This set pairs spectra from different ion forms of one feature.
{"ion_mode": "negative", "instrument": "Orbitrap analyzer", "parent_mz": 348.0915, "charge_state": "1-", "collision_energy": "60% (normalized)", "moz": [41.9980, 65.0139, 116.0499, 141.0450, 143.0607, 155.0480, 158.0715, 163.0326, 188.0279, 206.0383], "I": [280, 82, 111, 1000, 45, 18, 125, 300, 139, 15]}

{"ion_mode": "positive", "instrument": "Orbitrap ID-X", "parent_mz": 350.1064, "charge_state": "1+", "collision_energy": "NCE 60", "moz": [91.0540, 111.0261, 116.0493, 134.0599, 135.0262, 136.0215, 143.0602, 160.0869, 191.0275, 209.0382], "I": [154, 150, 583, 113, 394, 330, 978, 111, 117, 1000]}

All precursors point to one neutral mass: 349.0988 from 348.0915 as [M-H]-, 349.0991 from 350.1064 as [M+H]+.
Question: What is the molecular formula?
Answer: C18H15N5OS
Question: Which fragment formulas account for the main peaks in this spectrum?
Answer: from the [M+H]+ precursor, 191.0275 C9H7N2OS+, 160.0869 C9H10N3+, 143.0602 C9H7N2+, 116.0493 C8H6N+
Question: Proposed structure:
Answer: Cc1ccc(-c2cc(C(=O)NN=Cc3c[nH]c4ccccc34)n[nH]2)s1
